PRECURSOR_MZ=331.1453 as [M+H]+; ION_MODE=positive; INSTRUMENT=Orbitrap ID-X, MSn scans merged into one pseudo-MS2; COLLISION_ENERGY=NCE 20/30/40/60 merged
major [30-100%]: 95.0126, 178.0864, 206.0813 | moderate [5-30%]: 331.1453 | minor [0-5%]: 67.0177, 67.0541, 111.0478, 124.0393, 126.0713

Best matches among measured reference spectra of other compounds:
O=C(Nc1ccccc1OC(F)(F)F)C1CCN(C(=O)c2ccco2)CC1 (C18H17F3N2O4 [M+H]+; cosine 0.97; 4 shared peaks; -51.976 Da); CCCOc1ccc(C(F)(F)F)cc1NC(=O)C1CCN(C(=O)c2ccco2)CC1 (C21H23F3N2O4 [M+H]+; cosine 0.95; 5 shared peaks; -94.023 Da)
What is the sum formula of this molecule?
C18H19FN2O3
Give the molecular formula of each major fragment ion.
206.0813 C11H12NO3+; 178.0864 C10H12NO2+; 95.0126 C5H3O2+
Predicted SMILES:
CN(C(=O)C1CCN(C(=O)c2ccoc2)CC1)c1ccccc1F
